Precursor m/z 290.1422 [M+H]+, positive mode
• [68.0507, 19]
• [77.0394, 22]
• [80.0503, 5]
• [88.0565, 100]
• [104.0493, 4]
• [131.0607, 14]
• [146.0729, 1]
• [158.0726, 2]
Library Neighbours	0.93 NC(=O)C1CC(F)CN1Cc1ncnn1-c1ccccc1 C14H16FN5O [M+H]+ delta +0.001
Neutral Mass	289.1339
Formula	C14H16FN5O
Fragments	88.0565 C4H7FN+, 68.0507 C4H6N+
Smiles	NC(=O)C1CC(F)CN1Cc1nncn1-c1ccccc1
Instrument	Bruker timsTOF Pro 2
Collision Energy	60 eV
Ccs	164.3
